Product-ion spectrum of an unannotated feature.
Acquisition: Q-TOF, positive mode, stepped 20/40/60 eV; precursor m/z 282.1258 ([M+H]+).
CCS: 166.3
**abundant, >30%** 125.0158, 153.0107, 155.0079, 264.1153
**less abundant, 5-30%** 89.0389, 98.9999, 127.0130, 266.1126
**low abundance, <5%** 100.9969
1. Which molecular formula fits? C15H20ClNO2
2. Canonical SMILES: Cc1cc(Cl)cc(C(=O)N2CCCC2C(C)(C)O)c1
3. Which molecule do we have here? 2-[1-(3-chloro-5-methylbenzoyl)pyrrolidin-2-yl]propan-2-ol
